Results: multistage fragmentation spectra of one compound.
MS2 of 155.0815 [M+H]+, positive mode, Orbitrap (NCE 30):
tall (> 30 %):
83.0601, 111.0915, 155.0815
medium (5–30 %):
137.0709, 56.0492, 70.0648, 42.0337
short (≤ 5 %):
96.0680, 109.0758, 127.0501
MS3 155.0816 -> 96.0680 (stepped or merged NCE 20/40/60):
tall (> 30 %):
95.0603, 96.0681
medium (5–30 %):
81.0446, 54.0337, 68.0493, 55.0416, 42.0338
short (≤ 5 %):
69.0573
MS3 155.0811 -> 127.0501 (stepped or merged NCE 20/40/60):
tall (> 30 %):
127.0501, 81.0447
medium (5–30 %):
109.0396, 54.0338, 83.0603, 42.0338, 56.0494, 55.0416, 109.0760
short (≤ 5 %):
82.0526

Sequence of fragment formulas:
C7H11N2O2+ -(C2H3O2)-> C5H8N2+
C7H11N2O2+ -(C2H4)-> C5H7N2O2+
{"formula": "C7H10N2O2", "smiles": "CCc1c(C(=O)O)cnn1C", "name": "5-ethyl-1-methyl-1H-pyrazole-4-carboxylic acid"}
